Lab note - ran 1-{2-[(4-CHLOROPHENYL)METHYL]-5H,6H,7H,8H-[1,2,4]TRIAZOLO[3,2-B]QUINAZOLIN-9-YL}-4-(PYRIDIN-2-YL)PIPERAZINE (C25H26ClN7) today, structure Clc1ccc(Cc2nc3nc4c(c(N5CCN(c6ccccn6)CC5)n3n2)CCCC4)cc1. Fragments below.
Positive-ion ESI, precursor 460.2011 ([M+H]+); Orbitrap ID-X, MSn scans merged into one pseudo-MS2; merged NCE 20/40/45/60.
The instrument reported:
Dominant (>30%) | 78.034 [C5H4N+] / 147.092 [C9H11N2+]
Intermediate (5-30%) | 96.044 / 121.076 [C7H9N2+] / 125.015 [C7H6Cl+] / 131.060 [C8H7N2+] / 132.068 [C8H8N2+] / 460.201 [C25H27ClN7+]
